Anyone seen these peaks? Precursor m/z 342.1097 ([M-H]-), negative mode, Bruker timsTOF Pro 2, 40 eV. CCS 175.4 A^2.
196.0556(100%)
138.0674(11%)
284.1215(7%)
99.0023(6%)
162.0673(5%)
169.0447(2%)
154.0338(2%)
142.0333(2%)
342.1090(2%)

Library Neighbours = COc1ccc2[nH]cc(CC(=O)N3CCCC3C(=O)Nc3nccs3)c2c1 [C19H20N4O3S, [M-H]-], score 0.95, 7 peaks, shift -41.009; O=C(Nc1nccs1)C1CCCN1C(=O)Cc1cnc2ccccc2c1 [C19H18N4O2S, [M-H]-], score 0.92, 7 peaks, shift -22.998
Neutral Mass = 343.1166
Formula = C15H19F2N3O2S
Fragments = 196.0556 C8H10N3OS-, 99.0023 C3H3N2S-
Rdbe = 7
Smiles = O=C(Nc1nccs1)C1CCCN1C(=O)C1CCC(F)(F)CC1
